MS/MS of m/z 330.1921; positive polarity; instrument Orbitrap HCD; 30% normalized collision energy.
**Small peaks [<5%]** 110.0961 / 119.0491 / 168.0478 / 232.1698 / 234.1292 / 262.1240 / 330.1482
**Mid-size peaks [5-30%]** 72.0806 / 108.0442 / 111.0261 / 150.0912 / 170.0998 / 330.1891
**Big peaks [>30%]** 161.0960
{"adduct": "[M+H]+", "formula": "C17H23N5O2", "smiles": "CCc1cnc(N2CCC(N3CC(=O)N(C4CC4)C3=O)CC2)nc1"}
